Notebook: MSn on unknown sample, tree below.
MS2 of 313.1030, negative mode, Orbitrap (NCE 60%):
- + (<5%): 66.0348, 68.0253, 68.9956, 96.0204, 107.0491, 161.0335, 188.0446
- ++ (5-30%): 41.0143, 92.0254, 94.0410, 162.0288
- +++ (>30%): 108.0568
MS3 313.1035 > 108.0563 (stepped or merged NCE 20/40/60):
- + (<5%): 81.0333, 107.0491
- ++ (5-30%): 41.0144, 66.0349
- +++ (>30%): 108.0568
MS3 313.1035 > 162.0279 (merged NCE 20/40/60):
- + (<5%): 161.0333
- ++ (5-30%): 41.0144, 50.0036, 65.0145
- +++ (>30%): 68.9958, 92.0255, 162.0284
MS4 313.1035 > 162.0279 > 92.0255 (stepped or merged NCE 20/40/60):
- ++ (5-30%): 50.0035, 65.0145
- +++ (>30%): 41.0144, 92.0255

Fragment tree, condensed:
C12H12F3N6O- -(C7H6F3N3O)-> C5H6N3-
C12H12F3N6O- -(C7H9N3O)-> C5H3F3N3- -(CHF3)-> C4H2N3-
Adduct	[M-H]-
Formula	C12H13F3N6O
Name	N-{[(2R,5S)-5-(1H-1,2,4-triazol-5-yl)oxolan-2-yl]methyl}-4-(trifluoromethyl)pyrimidin-2-amine
Smiles	FC(F)(F)c1ccnc(NCC2CCC(c3ncn[nH]3)O2)n1
